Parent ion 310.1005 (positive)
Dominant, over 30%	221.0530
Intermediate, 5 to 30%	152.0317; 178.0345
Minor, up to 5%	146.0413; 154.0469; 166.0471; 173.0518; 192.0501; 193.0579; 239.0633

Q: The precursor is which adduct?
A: [M+H]+
Q: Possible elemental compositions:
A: C6H15ClF3N7O2 (+1.4 ppm), C14H13F2N3O3 (+2.3 ppm), C10H12FN9S (+3.8 ppm), C14H16FN3O2S (-4.9 ppm), C9H13F6N3O2 (+6.6 ppm); 48 CHNOPSFCl formulas within 10 ppm
Q: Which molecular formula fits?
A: C14H13F2N3O3
Q: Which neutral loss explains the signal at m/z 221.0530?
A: C3H7NO2
Q: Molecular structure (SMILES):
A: c1c(F)ccc(-n2nc(C(=O)OC(C)C(N)=O)cc2C)c1F
Q: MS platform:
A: Bruker timsTOF Pro 2
Q: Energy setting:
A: 40 eV
Q: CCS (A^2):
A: 165.9
